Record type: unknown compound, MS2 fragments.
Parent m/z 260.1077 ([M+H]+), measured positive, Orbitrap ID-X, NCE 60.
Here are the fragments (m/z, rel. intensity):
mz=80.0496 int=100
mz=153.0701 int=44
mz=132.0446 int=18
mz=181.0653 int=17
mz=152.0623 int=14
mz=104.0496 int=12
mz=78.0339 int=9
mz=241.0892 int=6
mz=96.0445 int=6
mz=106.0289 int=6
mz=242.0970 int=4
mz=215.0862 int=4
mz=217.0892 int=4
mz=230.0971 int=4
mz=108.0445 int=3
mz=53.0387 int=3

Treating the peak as [M+H]+ leaves a neutral of 260.1077 - 1.0073 = 259.1004 Da.
5 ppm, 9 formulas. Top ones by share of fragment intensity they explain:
C10H15ClFN5 +1.6 ppm, 78%
C15H14FNO2 -1.7 ppm, 91%
C18H13NO +2.7 ppm, 100%
C8H11F2N7O +4.3 ppm, 100%
Fragment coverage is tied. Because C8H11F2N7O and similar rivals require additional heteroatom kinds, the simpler C18H13NO is chosen (+2.7 ppm; RDBE 13).
Subformula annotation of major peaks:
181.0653 C13H9O+, loss of C5H5N
153.0701 C12H9+, loss of C6H5NO
152.0623 C12H8+, loss of C6H6NO
132.0446 C8H6NO+, loss of C10H8
104.0496 C7H6N+, loss of C11H8O
80.0496 C5H6N+, loss of C13H8O
78.0339 C5H4N+, loss of C13H10O
Correct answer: O=C(C=Cc1ccc2ccccc2c1)c1cccnc1 with formula C18H13NO
